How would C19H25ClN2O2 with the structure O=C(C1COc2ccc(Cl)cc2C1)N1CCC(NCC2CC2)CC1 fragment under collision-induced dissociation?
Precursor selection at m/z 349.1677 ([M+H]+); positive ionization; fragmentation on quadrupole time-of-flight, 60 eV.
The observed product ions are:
strong (>30%): 103.0546 [C8H7+] 139.0314 [C8H8Cl+] 132.0572 167.0268 [C9H8ClO+] 84.0810 [C5H10N+]
medium (5-30%): 131.0499 [C9H7O+] 77.0388 [C6H5+] 165.0113 [C9H6ClO+] 179.0271 [C10H8ClO+] 125.0157 [C7H6Cl+]
weak (<5%): 104.0621 [C8H8+] 82.0652 [C5H8N+] 115.0546 [C9H7+] 175.0335 129.0688 144.0557
CCS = 177.3
